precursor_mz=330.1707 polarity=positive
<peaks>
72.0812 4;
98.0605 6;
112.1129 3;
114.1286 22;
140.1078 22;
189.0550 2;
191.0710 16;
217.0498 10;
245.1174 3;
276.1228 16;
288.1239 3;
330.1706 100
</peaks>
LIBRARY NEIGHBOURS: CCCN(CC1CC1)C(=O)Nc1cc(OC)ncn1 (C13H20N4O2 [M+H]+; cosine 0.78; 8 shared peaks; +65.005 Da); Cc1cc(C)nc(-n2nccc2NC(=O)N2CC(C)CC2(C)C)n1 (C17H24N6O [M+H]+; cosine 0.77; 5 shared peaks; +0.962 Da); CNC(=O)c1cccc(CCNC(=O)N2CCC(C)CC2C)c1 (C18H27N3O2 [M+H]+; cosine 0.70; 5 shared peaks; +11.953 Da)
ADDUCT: [M+H]+
CANDIDATE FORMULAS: C19H23NO4 (+2.2 ppm), C10H28N5O3PS (-4.9 ppm), C17H20FN5O (-5.4 ppm), C9H25Cl2N9 (+7.4 ppm), C14H29F2NOS2 (-7.4 ppm); 35 CHNOPSFCl formulas within 10 ppm
FORMULA: C19H23NO4
FRAGMENTS: 276.1228 C15H18NO4+; 217.0498 C12H9O4+; 191.0710 C11H11O3+; 140.1078 C8H14NO+; 114.1286 C7H16N+
SMILES: CCCN(CC1CC1)C(=O)Cc1cc(=O)oc2cc(OC)ccc12
INSTRUMENT: Bruker timsTOF Pro 2
COLLISION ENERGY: 20 eV
CCS: 183.4
